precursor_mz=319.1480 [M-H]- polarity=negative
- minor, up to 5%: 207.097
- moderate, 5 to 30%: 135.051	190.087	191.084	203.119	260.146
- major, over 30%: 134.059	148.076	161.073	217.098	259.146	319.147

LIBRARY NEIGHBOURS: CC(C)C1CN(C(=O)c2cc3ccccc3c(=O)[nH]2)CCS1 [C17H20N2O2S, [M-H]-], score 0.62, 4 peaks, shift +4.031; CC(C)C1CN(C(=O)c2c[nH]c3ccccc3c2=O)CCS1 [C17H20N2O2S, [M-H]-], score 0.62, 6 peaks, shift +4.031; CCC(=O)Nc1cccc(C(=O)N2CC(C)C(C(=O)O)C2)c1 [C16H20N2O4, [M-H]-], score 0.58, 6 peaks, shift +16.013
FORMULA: C17H24N2O2S
FRAGMENTS: 259.146 C15H19N2O2-, 217.098 C12H13N2O2-, 203.119 C12H15N2O-, 161.073 C9H9N2O-, 148.076 C9H10NO-
SMILES: CCC(=O)Nc1cccc(C(=O)N2CCSC(C(C)C)C2)c1
NAME: N-{3-[2-(propan-2-yl)thiomorpholine-4-carbonyl]phenyl}propanamide
INSTRUMENT: Bruker timsTOF Pro 2
COLLISION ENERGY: 40 eV
CCS: 198.0
